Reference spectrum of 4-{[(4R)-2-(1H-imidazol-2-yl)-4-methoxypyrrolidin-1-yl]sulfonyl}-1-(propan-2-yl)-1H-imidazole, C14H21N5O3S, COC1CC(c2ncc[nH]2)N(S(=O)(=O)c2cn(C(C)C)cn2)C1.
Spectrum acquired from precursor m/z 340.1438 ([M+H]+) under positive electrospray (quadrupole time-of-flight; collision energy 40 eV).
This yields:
# major (over 30%)
173.0383 157.0433 119.0606 114.9964
# moderate (5 to 30%)
198.0335 134.0716 130.9912 108.0565
